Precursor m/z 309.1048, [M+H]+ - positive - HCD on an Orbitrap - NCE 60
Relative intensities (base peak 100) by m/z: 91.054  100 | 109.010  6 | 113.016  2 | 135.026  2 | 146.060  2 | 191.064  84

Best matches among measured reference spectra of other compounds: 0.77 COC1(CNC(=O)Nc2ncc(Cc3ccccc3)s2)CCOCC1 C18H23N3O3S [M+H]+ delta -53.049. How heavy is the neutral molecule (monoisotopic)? 308.0983. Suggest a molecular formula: C18H16N2OS. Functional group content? amide; benzene ring; thiazole. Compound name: N-(5-benzyl-1,3-thiazol-2-yl)-2-phenylacetamide. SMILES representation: O=C(Cc1ccccc1)Nc1ncc(Cc2ccccc2)s1.
